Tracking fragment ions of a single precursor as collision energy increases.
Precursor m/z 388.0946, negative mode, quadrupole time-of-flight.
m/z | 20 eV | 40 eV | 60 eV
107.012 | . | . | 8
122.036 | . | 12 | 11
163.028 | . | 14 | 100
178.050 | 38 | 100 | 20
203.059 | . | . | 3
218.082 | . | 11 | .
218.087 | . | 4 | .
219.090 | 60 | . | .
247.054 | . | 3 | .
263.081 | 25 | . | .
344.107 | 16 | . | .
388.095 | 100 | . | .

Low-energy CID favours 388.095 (C20H19ClNO5-), whereas high-energy CID favours 163.028 (C8H5NO3-).
Which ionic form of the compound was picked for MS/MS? [M-H]-
Give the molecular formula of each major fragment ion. 344.107 C19H19ClNO3-, 219.090 C12H13NO3-, 218.082 C12H12NO3-, 178.050 C9H8NO3-, 163.028 C8H5NO3-
Predicted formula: C20H20ClNO5
Name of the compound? 1-{4-[(4-chlorophenyl)methoxy]-3-methoxybenzoyl}pyrrolidine-3-carboxylic acid
Annotated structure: COc1cc(C(=O)N2CCC(C(=O)O)C2)ccc1OCc1ccc(Cl)cc1
